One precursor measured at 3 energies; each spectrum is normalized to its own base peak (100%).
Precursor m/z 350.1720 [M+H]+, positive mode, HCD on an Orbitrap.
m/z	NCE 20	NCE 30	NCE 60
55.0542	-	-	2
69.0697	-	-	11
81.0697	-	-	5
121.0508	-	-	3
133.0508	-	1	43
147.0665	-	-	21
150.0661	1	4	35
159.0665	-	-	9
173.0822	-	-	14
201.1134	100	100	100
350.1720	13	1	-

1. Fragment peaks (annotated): 201.1134 C11H13N4+; 173.0822 C9H9N4+; 150.0661 C7H8N3O+; 147.0665 C7H7N4+; 133.0508 C6H5N4+; 69.0697 C5H9+
2. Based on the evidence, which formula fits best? C18H19N7O
3. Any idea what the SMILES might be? Cc1cn2nc(OCC3CCN(c4nccc(C#N)n4)CC3)ccc2n1
